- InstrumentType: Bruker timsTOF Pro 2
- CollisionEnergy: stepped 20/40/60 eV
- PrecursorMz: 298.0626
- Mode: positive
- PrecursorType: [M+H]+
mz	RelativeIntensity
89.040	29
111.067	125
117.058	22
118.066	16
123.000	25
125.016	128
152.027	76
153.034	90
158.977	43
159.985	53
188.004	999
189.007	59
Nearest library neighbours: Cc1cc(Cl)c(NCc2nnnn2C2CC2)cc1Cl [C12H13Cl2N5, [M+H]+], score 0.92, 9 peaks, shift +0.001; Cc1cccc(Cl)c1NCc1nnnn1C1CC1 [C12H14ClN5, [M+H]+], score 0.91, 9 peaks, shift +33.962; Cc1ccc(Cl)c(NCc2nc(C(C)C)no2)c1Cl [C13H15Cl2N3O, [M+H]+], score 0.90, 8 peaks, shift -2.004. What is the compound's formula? C12H13Cl2N5. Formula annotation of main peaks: 188.004 C8H8Cl2N+; 159.985 C7H6Cl2+; 158.977 C7H5Cl2+; 153.034 C8H8ClN+; 152.027 C8H7ClN+; 125.016 C7H6Cl+; 111.067 C4H7N4+. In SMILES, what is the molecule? Cc1c(Cl)cc(NCc2nnnn2C2CC2)cc1Cl.
